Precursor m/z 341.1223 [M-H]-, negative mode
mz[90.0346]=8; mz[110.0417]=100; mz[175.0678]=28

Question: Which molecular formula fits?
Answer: C18H16F2N4O
Question: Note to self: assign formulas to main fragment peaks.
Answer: 175.0678 C10H8FN2-, 110.0417 C6H5FN-, 90.0346 C6H4N-
Question: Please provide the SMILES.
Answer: c1c(CNC(=O)Nc2ccccc2F)ccc(-n2ccnc2C)c1F
Question: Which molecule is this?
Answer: 3-{[3-fluoro-4-(2-methyl-1H-imidazol-1-yl)phenyl]methyl}-1-(2-fluorophenyl)urea
Question: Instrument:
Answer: Bruker timsTOF Pro 2
Question: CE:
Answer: 40 eV
Question: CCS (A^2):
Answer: 186.1
